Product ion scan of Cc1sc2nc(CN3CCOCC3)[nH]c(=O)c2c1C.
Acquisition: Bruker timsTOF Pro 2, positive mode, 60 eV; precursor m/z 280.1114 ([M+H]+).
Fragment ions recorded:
77.0388 (9), 92.0496 (6), 94.0651 (8), 97.0110 (8), 100.0761 (31), 104.0498 (8), 111.0267 (17), 123.0141 (9), 138.0376 (21), 151.0331 (8), 166.0329 (100)
CCS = 163.4
